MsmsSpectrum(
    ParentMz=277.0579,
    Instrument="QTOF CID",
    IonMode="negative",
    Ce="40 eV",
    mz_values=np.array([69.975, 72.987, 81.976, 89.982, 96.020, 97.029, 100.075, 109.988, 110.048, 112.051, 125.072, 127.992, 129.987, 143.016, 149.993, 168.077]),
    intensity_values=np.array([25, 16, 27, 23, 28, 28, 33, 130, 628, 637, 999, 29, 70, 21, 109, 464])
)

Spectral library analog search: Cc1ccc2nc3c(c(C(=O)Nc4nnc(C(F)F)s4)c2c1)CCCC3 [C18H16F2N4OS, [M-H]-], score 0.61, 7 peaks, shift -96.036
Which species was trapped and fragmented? [M-H]-
Formula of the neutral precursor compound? C9H12F2N4O2S
Assign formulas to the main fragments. 149.993 C3H2F2N3S-, 125.072 C6H9N2O-, 110.048 C5H6N2O-
Structure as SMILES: CCC1(O)CN(C(=O)Nc2nnc(C(F)F)s2)C1
